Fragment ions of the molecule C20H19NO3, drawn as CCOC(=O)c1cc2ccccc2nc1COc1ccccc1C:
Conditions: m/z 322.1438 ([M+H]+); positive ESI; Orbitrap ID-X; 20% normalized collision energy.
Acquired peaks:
MAJOR (> 30 %) | 186.055 [C11H8NO2+] 214.086 [C13H12NO2+] 215.094 [C13H13NO2+] 322.143 [C20H20NO3+]
MODERATE (5–30 %) | 143.073 [C10H9N+] 186.091 [C12H12NO+] 276.102 [C18H14NO2+] 294.112 [C18H16NO3+]
MINOR (≤ 5 %) | 254.081
